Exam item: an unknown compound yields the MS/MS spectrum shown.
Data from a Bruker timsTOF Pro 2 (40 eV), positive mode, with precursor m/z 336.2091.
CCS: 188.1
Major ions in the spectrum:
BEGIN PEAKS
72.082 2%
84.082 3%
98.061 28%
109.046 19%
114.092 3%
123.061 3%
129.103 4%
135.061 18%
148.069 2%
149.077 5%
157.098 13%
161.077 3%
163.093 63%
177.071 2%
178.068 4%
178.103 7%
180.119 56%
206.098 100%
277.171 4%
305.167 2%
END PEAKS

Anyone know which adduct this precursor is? [M+H]+. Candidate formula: C18H26FN3O2. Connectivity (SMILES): CNC(=O)C(C)(C)CNC(=O)N1CCC(c2cccc(F)c2)CC1.
